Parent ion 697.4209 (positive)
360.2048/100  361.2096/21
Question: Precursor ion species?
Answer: [2M+Na]+
Question: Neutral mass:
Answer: 337.2166
Question: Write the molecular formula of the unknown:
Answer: C18H28FN3O2
Question: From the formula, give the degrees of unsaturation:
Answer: 6
Question: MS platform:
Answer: Bruker timsTOF Pro 2
Question: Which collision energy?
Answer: 20 eV
Question: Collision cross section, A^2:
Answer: 256.8
